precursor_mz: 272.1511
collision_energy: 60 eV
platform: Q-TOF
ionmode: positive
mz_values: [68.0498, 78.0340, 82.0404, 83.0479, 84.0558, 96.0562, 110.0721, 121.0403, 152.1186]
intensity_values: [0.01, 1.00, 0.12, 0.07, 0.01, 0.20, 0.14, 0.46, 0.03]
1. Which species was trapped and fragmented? [M+H]+
2. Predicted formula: C14H17N5O
3. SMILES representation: O=C(Nc1ccccn1)c1nnc2n1CCCCCC2
